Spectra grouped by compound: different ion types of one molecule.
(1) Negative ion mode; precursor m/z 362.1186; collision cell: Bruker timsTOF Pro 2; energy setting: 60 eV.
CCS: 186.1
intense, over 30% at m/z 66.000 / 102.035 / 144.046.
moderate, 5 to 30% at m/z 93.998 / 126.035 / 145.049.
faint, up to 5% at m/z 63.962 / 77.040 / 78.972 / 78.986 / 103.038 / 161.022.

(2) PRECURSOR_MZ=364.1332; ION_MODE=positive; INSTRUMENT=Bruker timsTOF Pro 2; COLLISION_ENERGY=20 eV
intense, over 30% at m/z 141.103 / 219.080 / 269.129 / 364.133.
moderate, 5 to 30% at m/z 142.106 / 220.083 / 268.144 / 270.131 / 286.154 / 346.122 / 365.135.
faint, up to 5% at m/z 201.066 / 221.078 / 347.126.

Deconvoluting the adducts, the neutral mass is 363.1259 from 362.1186 as [M-H]-; 363.1259 from 364.1332 as [M+H]+.
FORMULA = C17H21N3O4S
FRAGMENTS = from the [M-H]- precursor, 144.046 C9H6NO-, 126.035 C9H4N-, 93.998 CH4NO2S-, 77.040 C6H5-, 66.000 C3NO-
SMILES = c1ccc(-c2cc(C(=O)N3CCCCC3CNS(C)(=O)=O)no2)cc1
